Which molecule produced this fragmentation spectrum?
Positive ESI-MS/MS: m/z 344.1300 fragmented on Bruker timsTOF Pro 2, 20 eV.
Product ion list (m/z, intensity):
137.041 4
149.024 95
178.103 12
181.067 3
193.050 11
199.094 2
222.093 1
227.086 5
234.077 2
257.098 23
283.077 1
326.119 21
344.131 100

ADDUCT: [M+H]+
FORMULA: C19H18FNO4
SMILES: Cc1cc(C2CN(C(=O)c3cccc4c3OCO4)CCO2)ccc1F
